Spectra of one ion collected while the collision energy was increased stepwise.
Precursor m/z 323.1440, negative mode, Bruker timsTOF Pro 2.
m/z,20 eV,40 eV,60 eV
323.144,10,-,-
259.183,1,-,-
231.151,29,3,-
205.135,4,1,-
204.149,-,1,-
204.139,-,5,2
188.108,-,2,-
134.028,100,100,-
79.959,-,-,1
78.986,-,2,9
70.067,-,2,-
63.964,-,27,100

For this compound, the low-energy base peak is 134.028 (C4H8NO2S-) and the high-energy base peak is 63.964 (O2S-).
Q: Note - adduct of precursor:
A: [M-H]-
Q: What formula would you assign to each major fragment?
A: 231.151 C14H19N2O-, 134.028 C4H8NO2S-, 63.964 O2S-
Q: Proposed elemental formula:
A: C16H24N2O3S
Q: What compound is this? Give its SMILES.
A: c1cccc(CC(C)(C)CNC(=O)N2CCS(=O)(=O)CC2)c1
